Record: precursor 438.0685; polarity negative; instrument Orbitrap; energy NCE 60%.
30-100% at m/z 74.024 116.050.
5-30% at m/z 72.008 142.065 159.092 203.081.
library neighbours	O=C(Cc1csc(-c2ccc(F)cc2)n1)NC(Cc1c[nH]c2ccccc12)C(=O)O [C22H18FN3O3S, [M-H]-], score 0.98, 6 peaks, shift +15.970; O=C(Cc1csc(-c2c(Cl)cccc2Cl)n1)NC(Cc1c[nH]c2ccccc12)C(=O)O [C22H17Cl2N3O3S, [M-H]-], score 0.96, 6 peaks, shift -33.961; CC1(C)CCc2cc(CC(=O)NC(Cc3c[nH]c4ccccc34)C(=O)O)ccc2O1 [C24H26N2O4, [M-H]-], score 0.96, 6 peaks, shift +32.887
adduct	[M-H]-
formula	C22H18ClN3O3S
